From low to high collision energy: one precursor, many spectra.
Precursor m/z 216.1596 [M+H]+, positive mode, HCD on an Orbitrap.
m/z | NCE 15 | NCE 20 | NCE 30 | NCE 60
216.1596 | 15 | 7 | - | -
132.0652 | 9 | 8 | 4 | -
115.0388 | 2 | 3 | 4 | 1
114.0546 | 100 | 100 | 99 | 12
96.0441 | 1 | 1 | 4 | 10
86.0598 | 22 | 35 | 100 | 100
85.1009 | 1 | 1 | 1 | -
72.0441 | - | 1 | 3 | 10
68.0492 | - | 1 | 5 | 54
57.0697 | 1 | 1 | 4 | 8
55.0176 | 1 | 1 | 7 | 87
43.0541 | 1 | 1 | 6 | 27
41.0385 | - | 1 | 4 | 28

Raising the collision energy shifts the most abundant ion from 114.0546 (C5H8NO2+) to 86.0598 (C4H8NO+).
Main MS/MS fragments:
114.0546 C5H8NO2+, 96.0441 C5H6NO+, 86.0598 C4H8NO+, 68.0492 C4H6N+, 55.0176 C3H3O+, 43.0541 C3H7+, 41.0385 C3H5+
What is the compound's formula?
C11H21NO3
Chemical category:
Organic acids and derivatives > Carboxylic acids and derivatives > Amino acids, peptides, and analogues
What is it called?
Hexaminolevulinate
Proposed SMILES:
CCCCCCOC(=O)CCC(=O)CN
